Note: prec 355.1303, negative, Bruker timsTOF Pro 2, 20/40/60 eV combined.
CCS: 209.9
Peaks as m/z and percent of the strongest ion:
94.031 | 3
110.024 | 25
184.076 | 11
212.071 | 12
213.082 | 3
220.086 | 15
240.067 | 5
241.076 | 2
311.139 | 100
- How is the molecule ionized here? [M-H]-
- Best-fit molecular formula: C19H20N2O5
- Canonical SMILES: O=C(O)c1coc(C(=O)NC(Cc2ccccc2)C(=O)N2CCCC2)c1
- What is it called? 5-{[1-oxo-3-phenyl-1-(pyrrolidin-1-yl)propan-2-yl]carbamoyl}furan-3-carboxylic acid
